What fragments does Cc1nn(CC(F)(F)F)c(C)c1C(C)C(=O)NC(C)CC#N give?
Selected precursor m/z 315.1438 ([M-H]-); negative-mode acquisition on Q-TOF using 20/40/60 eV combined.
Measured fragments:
208.089  9 <C10H11FN3O->
211.068  5
228.095  67
234.104  6 <C12H13FN3O->
248.101  44 <C10H13F3N3O->
254.112  67 <C12H14F2N3O->
274.117  92 <C12H15F3N3O->
275.116  7
295.137  6 <C14H17F2N4O->
315.145  100 <C14H18F3N4O->
